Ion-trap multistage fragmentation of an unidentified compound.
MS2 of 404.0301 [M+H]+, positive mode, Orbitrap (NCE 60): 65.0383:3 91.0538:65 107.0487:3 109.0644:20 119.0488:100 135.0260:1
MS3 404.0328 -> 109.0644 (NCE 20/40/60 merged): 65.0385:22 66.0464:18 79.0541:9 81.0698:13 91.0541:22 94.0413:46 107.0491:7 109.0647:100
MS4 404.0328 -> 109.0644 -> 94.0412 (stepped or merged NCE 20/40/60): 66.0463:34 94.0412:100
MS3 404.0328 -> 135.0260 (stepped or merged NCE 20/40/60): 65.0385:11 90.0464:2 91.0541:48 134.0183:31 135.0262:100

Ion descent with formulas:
C19H19BrNO2S+ -(C12H10BrNOS)-> C7H9O+ -(CH3)-> C6H6O+
1. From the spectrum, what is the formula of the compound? C19H18BrNO2S
2. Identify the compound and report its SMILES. Cc1ccccc1C(=O)Oc1ccc(Br)cc1C(=S)N1CCCC1
